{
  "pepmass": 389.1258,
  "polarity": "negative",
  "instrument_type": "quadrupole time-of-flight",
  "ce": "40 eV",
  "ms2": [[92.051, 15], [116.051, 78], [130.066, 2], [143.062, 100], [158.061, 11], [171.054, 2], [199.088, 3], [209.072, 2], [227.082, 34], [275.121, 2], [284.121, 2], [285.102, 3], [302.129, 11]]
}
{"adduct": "[M-H]-", "formula": "C21H18N4O4", "smiles": "NC(=O)c1cc(C(=O)N2Cc3ccccc3CC2C(=O)O)nn1-c1ccccc1"}
